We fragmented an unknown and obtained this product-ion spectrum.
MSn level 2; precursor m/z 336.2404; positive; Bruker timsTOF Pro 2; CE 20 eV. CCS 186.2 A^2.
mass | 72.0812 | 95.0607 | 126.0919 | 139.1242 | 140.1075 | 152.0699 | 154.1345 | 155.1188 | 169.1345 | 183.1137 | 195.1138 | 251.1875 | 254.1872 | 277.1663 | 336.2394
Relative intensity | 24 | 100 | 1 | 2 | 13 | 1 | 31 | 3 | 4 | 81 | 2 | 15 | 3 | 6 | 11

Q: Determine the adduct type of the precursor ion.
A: [M+H]+
Q: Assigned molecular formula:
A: C17H29N5O2
Q: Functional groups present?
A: amide; urea; pyrazole
Q: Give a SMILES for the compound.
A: CCCN(Cc1cnn(C)c1)C(=O)NC1CCC(C(=O)NC)CC1
Q: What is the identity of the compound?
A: N-methyl-4-({[(1-methyl-1H-pyrazol-4-yl)methyl](propyl)carbamoyl}amino)cyclohexane-1-carboxamide
